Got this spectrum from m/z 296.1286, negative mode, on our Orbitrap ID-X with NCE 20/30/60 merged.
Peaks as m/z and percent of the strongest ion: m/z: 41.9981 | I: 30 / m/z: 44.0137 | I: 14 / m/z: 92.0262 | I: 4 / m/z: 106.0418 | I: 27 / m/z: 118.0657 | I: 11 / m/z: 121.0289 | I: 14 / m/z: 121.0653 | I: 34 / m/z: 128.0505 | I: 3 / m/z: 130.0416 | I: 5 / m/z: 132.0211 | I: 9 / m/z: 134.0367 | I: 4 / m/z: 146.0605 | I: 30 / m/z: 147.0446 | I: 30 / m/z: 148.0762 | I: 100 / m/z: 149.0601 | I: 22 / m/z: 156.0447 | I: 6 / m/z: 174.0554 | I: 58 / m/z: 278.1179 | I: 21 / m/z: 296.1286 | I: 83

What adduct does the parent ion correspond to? [M-H]-
Give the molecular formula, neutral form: C18H19NO3
Canonical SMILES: COc1cccc(CC(=O)NC2c3ccccc3CC2O)c1
